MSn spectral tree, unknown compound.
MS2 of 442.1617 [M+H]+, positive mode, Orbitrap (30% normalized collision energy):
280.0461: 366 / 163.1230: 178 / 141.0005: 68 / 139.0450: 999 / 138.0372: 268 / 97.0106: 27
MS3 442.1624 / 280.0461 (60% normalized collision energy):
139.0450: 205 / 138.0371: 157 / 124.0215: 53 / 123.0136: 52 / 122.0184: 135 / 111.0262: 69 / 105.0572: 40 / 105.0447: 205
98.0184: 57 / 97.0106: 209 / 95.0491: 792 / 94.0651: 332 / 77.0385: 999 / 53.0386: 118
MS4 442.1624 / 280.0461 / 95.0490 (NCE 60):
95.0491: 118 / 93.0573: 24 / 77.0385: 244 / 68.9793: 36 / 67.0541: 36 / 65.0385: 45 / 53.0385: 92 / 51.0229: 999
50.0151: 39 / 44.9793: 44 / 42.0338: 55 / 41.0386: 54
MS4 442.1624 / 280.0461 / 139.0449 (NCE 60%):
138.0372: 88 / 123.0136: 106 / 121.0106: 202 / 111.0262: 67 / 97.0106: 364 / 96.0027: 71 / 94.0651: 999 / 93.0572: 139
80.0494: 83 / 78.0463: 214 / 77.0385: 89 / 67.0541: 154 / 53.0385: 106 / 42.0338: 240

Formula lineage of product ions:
C23H28N3O2S2+, minus C10H14N2 gives C13H14NO2S2+, minus C6H5O2S gives C7H9NS+
1. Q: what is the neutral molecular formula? C23H27N3O2S2
2. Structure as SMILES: CC(NS(=O)(=O)c1ccccc1)C(c1cccs1)N1CCN(c2ccccc2)CC1
